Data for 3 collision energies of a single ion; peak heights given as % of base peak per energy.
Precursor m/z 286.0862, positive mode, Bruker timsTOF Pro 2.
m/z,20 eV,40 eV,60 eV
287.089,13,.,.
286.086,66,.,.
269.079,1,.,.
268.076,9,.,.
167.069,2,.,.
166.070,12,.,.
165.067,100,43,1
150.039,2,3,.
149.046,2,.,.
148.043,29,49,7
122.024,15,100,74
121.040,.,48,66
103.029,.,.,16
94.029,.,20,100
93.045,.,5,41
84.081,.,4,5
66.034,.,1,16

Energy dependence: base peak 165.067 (C8H9N2O2+) at low CE -> 94.029 (C5H4NO+) at high CE.
{"adduct": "[M+H]+", "fragments": "165.067 C8H9N2O2+; 148.043 C5H10NO2S+; 122.024 C6H4NO2+; 121.040 C6H5N2O+; 103.029 C6H3N2+; 94.029 C5H4NO+; 93.045 C5H5N2+; 66.034 C4H4N+", "formula": "C11H15N3O4S", "smiles": "O=C(NCCN1CCCS1(=O)=O)c1cccnc1O"}
